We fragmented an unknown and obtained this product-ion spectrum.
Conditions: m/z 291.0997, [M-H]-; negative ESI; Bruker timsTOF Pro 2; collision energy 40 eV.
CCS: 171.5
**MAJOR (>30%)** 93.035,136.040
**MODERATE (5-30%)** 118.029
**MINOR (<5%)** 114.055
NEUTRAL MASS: 292.1059
PRECURSOR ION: C14H15N2O5-
FRAGMENTS: 136.040 C7H6NO2-; 118.029 C7H4NO-; 93.035 C6H5O-
FORMULA: C14H16N2O5
RDBE: 8
GROUPS: carboxylic acid, amide, benzene ring, pyrrolidine
SMILES: C(=O)(O)C1CCCN1C(=O)COc1ccc(C(N)=O)cc1
